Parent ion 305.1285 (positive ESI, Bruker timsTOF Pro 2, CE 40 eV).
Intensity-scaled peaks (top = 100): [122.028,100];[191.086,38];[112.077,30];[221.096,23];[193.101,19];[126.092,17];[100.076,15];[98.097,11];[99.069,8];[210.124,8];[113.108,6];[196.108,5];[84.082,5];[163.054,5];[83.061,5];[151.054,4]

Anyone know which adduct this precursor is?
[M+H]+
What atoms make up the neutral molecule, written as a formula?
C11H20N4O4S
Structure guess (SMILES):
Cc1noc(C2CN(CCNS(C)(=O)=O)CC(C)O2)n1
